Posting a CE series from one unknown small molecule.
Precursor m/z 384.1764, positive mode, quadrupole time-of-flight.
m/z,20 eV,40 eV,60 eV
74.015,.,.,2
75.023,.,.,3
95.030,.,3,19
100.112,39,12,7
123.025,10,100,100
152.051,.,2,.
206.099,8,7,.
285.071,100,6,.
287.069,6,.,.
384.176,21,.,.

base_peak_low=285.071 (C12H14FN2O3S+); base_peak_high=123.025 (C7H4FO+)
adduct: [M+H]+
formula: C18H26FN3O3S
smiles: c1cccc(F)c1C(=O)N1CCC(NS(=O)(=O)N2CCCCCC2)CC1
